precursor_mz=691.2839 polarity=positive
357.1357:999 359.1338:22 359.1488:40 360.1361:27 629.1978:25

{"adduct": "[2M+Na]+", "formula": "C16H22N4O2S", "fragments": "357.1357 C16H22N4NaO2S+", "instrument": "Bruker timsTOF Pro 2", "collision_energy": "20/40/60 eV combined"}
